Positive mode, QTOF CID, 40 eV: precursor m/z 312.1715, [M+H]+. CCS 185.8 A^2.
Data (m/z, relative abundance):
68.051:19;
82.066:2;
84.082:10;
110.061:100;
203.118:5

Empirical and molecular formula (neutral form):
C18H21N3O2
Annotation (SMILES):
c1cc(C#N)ccc1OC1CCN(Cc2c(C)noc2C)CC1
